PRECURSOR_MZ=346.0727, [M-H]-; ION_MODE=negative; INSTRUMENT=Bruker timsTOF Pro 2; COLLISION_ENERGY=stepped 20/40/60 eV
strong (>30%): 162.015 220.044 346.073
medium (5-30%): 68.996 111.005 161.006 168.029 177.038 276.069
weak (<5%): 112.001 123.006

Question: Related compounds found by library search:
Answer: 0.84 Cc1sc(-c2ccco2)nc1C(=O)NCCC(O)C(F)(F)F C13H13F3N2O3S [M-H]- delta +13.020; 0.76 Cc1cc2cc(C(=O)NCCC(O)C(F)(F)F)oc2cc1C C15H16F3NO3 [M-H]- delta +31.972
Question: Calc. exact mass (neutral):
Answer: 347.0803
Question: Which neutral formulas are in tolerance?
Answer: C15H16F3NO3S (-0.9 ppm), C21H9N5O (-2.1 ppm), C11H12F3N7OS (+6.8 ppm); 94 CHNOPSFCl formulas within 10 ppm
Question: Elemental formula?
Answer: C15H16F3NO3S
Question: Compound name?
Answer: 5-methoxy-3-methyl-N-(4,4,4-trifluoro-3-hydroxybutyl)-1-benzothiophene-2-carboxamide
Question: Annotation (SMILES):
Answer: COc1ccc2sc(C(=O)NCCC(O)C(F)(F)F)c(C)c2c1
